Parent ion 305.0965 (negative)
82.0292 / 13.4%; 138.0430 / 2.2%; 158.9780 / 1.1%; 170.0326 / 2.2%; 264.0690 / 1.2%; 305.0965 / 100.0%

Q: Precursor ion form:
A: [M-H]-
Q: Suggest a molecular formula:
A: C15H18N2O3S
Q: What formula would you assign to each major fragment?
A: 82.0292 C4H4NO-
Q: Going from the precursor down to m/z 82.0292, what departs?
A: C11H13NO2S
Q: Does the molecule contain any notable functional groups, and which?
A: amide; thiophene
Q: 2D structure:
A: Cc1oncc1C(=O)NCC1(c2cccs2)CCOCC1
Q: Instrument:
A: Orbitrap ID-X
Q: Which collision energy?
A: NCE 20%
